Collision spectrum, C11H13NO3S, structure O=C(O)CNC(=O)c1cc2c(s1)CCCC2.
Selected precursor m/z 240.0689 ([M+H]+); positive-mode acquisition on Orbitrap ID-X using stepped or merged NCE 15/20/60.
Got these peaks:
> 30 %: 165.037
5–30 %: 93.070 103.054 137.006 137.042
≤ 5 %: 58.995 79.054 91.054 97.010 104.062
